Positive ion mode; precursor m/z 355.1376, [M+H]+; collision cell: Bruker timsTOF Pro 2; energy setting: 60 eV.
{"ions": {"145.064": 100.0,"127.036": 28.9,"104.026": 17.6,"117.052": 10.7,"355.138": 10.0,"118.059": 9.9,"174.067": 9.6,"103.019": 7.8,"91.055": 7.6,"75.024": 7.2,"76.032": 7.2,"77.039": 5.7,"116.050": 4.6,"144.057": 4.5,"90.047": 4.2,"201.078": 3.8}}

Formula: C19H16F2N4O
Name: 4-{4-[3-(2,6-difluorophenyl)pyrrolidine-1-carbonyl]phenyl}-4H-1,2,4-triazole
Smiles: C1CN(C(=O)c2ccc(-n3cnnc3)cc2)CC1c1c(F)cccc1F
